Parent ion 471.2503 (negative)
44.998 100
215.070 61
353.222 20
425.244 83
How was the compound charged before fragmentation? [M+HCOO]-
State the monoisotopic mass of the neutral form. 426.2519
Formula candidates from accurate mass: C25H34N2O4 (+0.6 ppm), C17H38N4O6S (+2.1 ppm), C25H37ClF2O (+4.7 ppm); 36 CHNOPSFCl formulas within 5 ppm
What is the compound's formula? C25H34N2O4
Fragment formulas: 425.244 C25H33N2O4-; 353.222 C22H29N2O2-; 215.070 C13H11O3-
Substructures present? amide, secondary amine, benzene ring, piperidine
Compound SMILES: Cc1cc(OC(C)C(=O)NC2CC(C)(C)NC(C)(C)C2)c2c3c(c(=O)oc2c1)CCC3
MS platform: Orbitrap ID-X
Collision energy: NCE 20
